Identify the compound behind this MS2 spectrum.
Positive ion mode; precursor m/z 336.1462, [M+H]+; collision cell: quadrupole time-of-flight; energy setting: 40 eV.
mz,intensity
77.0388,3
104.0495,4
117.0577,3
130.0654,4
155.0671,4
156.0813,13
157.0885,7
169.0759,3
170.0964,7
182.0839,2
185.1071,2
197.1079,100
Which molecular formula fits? C18H17N5O2
Functional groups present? amide; benzene ring; pyrazole
SMILES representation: O=C(NCc1nn(-c2ccccc2)c2c1CCC2)c1ccc(=O)[nH]n1
